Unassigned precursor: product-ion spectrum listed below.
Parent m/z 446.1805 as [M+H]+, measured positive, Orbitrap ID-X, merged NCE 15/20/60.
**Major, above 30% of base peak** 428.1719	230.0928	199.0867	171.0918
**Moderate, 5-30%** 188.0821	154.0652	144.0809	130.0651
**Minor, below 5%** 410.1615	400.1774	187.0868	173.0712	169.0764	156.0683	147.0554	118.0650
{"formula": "C24H23N5O4", "smiles": "C1(C)NC2N(C1=O)c1ccccc1C2(O)CC1C(=O)NC(C)c2nc3ccccc3c(=O)n21", "name": "Fumiquinazoline a", "main_genus": "Aspergillus"}
